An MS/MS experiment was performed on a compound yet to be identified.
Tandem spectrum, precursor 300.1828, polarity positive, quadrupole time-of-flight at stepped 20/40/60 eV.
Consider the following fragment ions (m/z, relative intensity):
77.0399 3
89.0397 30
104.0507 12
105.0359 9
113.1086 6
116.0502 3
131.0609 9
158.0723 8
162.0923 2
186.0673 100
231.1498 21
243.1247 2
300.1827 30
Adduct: [M+H]+
Neutral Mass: 299.1746
Precursor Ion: C16H22N5O+
Fragments: 231.1498 C14H19N2O+, 186.0673 C10H8N3O+, 105.0359 C7H5O+, 104.0507 C7H6N+, 89.0397 C7H5+
Formula: C16H21N5O
Groups: amide; tertiary amine; benzene ring; piperazine
Smiles: CC1CN(C)CCN1C(=O)c1ccc(Cn2cncn2)cc1
